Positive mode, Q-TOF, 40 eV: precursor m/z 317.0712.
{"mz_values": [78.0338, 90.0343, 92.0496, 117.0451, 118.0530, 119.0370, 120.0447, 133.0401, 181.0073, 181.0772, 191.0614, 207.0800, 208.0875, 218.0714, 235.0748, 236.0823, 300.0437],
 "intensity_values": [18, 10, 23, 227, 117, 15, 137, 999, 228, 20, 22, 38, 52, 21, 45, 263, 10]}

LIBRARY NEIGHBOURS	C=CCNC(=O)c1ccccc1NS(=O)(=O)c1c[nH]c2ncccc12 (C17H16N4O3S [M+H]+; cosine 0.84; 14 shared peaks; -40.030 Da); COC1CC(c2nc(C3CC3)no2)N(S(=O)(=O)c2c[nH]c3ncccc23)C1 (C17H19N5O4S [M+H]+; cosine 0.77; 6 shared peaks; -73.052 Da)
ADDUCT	[M+H]+
FORMULA	C14H12N4O3S
SMILES	NC(=O)c1ccccc1NS(=O)(=O)c1c[nH]c2ncccc12
NAME	2-{1H-pyrrolo[2,3-b]pyridine-3-sulfonamido}benzamide
